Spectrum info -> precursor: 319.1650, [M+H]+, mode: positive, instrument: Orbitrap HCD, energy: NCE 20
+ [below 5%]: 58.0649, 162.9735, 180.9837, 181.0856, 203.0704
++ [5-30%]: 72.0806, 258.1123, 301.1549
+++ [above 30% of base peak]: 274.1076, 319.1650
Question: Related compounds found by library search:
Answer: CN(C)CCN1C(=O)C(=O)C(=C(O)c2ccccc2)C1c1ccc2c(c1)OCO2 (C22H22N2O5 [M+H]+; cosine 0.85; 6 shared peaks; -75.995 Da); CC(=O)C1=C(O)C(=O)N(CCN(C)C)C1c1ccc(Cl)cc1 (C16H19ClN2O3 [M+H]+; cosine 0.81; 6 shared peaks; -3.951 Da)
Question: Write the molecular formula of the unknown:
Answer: C17H22N2O4
Question: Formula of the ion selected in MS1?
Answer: C17H23N2O4+
Question: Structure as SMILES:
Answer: COc1ccccc1C1C(C(C)=O)=C(O)C(=O)N1CCN(C)C
